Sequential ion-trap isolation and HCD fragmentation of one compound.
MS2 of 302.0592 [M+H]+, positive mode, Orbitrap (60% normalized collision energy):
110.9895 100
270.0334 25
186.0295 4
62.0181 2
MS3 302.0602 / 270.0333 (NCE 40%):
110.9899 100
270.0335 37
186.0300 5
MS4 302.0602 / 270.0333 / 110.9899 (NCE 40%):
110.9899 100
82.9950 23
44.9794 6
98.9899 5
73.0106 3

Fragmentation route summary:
C14H12N3O3S+, minus CH4O gives C13H8N3O2S+, minus C8H5N3O gives C5H3OS+
FORMULA: C14H11N3O3S
SMILES: COC(=O)Nc1nc2ccc(C(=O)c3cccs3)cc2[nH]1
NAME: nocodazole
